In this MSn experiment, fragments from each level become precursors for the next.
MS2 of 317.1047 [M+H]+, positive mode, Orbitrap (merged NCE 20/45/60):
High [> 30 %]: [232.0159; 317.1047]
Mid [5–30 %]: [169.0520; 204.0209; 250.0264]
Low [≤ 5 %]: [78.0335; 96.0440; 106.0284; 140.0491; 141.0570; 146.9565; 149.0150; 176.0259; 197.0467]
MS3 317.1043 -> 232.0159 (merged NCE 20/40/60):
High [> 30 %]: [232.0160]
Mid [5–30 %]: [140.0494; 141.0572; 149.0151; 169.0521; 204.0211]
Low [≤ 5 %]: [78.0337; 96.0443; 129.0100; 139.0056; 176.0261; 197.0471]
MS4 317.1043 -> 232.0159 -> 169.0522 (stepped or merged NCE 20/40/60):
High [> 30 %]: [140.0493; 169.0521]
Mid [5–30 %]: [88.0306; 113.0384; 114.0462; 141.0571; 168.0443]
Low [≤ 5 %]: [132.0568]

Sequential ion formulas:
C17H18ClN2O2+ -(C5H11N)-> C12H7ClNO2+ -(CClO)-> C11H7NO+
- Empirical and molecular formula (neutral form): C17H17ClN2O2
- Identity: 2-(2-chlorophenoxy)-3-(1-piperidinylcarbonyl)pyridine
- Please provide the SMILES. O=C(c1cccnc1Oc1ccccc1Cl)N1CCCCC1
